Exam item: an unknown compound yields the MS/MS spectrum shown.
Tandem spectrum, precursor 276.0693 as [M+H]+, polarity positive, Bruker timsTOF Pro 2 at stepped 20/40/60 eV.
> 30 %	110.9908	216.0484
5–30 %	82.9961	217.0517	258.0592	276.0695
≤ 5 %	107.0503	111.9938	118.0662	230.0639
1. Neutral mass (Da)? 275.0616
2. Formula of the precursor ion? C14H14NO3S+
3. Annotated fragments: 258.0592 C14H12NO2S+; 230.0639 C13H12NOS+; 216.0484 C12H10NOS+; 110.9908 C5H3OS+; 82.9961 C4H3S+
4. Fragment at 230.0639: C13H12NOS+
5. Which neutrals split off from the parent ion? H2O (water) to 258.0592; CH2O2 (formic acid (or H2O + CO)) to 230.0639; C2H4O2 (acetic acid) to 216.0484
6. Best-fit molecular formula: C14H13NO3S
7. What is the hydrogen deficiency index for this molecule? 9
8. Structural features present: carboxylic acid; amide; benzene ring; thiophene
9. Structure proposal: O=C(O)CCc1ccc(NC(=O)c2ccsc2)cc1
10. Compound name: 3-[4-(thiophene-3-amido)phenyl]propanoic acid
